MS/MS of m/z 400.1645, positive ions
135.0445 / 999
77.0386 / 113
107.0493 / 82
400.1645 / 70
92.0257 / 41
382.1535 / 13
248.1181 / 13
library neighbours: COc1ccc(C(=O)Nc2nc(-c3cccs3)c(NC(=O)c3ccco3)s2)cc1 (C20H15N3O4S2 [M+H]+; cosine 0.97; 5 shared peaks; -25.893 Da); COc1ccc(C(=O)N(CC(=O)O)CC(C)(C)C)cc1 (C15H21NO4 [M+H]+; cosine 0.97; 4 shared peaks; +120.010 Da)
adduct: [M+H]+
formula: C24H21N3O3
diagnostic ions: 135.0445 = methylenedioxybenzyl or methoxybenzoyl, 77.0386 = phenyl
smiles: COc1cccc(C(=O)Nc2ccc(C)cc2-c2nc3ccc(C)cc3nc2O)c1
instrument: Bruker timsTOF Pro 2
collision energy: 20/40/60 eV combined
ccs: 200.2
